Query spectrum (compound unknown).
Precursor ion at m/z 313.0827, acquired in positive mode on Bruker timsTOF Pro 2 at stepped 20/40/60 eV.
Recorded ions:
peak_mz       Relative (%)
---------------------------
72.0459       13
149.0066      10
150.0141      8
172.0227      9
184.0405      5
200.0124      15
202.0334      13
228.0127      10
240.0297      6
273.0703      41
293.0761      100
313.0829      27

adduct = [M+H]+
formula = C14H14F2N2O2S
groups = amide, benzene ring, thiazole
smiles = FC(F)Oc1ccccc1-c1csc(CC(=O)N(C)C)n1
